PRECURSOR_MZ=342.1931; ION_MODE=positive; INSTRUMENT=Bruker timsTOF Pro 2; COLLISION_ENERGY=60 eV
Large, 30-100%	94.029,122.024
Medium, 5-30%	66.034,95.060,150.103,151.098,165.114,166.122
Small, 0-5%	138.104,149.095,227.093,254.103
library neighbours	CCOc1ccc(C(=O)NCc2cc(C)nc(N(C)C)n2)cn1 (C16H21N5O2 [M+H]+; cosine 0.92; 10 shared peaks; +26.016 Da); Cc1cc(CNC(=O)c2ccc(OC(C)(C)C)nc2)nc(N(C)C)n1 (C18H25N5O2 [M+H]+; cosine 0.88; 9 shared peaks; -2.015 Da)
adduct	[M+H]+
candidate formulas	C12H29Cl2N7 (-1.0 ppm), C18H23N5O2 (+1.9 ppm), C10H27N7O4S (+3.8 ppm), C17H27NO6 (+5.8 ppm), C15H33ClNO3P (-8.3 ppm); 33 CHNOPSFCl formulas within 10 ppm
formula	C18H23N5O2
fragments	151.098 C7H11N4+; 122.024 C6H4NO2+; 94.029 C5H4NO+
smiles	Cc1cc(CNC(=O)c2ccc(OCC3CC3)nc2)nc(N(C)C)n1
